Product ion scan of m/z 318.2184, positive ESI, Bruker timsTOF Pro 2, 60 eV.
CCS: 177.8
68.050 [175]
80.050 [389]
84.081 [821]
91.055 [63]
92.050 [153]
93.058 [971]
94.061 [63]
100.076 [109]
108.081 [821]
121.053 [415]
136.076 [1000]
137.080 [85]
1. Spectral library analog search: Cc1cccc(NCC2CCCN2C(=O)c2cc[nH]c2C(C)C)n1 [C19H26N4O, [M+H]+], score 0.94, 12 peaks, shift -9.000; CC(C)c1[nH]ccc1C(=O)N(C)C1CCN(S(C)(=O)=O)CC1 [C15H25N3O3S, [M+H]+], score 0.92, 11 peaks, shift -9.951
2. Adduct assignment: [M+H]+
3. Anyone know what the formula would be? C18H27N3O2
4. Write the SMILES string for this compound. CC(C)c1[nH]ccc1C(=O)N1CCCC(N2CCCCC2=O)C1
